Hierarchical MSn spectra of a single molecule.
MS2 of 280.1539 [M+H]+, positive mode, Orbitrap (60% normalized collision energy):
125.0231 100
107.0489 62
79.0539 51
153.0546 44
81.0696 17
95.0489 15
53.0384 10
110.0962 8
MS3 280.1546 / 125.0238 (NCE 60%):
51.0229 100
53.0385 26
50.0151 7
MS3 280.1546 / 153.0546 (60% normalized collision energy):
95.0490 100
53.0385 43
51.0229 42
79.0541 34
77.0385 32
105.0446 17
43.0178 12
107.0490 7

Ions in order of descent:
C15H22NO4+, minus C9H17NO gives C6H5O3+
C15H22NO4+, minus C7H13NO gives C8H9O3+
- Which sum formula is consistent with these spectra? C15H21NO4
- Resolved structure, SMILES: CCc1oc(C(=O)O)cc1CN1CCCC2OCCC21
- Exam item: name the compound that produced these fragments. rac-4-{[(3aR,7aR)-octahydrofuro[3,2-b]pyridin-4-yl]methyl}-5-ethylfuran-2-carboxylic acid
